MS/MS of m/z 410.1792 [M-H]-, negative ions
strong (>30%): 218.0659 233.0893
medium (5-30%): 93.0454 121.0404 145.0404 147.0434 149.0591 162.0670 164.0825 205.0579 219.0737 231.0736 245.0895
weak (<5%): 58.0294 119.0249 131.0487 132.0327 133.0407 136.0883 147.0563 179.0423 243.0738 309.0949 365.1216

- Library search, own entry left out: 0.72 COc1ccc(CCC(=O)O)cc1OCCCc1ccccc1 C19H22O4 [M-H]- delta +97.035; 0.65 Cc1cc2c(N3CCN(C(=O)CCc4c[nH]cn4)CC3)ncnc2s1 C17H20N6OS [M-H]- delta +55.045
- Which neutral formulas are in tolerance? C12H29F4N7S2 (+0.7 ppm), C24H29NO3S (-0.8 ppm), C22H23F2N5O (-1.4 ppm); 48 CHNOPSFCl formulas within 5 ppm
- Which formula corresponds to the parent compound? C22H23F2N5O
- Substructure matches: amide, benzene ring, pyridine, piperidine, imidazole, aryl fluoride
- In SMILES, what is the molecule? CN(C)C(=O)c1cccnc1N1CCC(c2ncc(-c3ccc(F)c(F)c3)[nH]2)CC1
- MS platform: Orbitrap ID-X
- Which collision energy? 60% (normalized)
